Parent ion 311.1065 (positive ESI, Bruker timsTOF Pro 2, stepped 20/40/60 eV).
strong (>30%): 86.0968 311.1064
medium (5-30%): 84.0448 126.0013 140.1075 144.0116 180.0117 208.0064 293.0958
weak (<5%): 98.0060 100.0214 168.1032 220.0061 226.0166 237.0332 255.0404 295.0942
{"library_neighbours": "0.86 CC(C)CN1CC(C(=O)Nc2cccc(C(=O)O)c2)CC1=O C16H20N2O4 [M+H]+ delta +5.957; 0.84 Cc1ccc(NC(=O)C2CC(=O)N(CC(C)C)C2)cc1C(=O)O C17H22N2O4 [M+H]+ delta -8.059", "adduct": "[M+H]+", "candidate_formulas": "C14H18N2O4S (+1.6 ppm), C16H20Cl2N2 (-3.6 ppm), C10H18N2O9 (-6.5 ppm), C13H21F2O2PS (+7.8 ppm); 55 CHNOPSFCl formulas within 10 ppm", "formula": "C14H18N2O4S", "fragments": "293.0958 C14H17N2O3S+; 126.0013 C5H4NOS+; 86.0968 C5H12N+", "neutral_losses": "H2O (water) to 293.0958", "smiles": "c1sc(NC(=O)C2CC(=O)N(CC(C)C)C2)cc1C(=O)O", "name": "5-[1-(2-methylpropyl)-5-oxopyrrolidine-3-amido]thiophene-3-carboxylic acid"}
